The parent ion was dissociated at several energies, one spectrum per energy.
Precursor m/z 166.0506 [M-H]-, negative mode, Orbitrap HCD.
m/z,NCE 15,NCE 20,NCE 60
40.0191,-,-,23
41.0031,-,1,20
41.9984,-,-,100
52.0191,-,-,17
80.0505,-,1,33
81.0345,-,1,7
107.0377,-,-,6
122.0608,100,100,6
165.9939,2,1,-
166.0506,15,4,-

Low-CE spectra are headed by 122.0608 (C7H8NO-); high-CE spectra are headed by 41.9984 (CNO-).
1. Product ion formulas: 122.0608 C7H8NO-, 80.0505 C5H6N-, 41.9984 CNO-
2. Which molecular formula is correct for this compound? C8H9NO3
3. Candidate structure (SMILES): Cc1cc(=O)[nH]c(C)c1C(=O)O
